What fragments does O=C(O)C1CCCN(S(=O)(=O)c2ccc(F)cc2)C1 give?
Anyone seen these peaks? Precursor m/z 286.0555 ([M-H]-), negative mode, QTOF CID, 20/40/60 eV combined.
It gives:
95.030(13) (C6H4F-) / 110.040(3) / 158.992(44) (C6H4FO2S-) / 174.003(15) (C6H5FNO2S-) / 242.066(100) (C11H13FNO2S-) / 286.054(7) (C12H13FNO4S-)
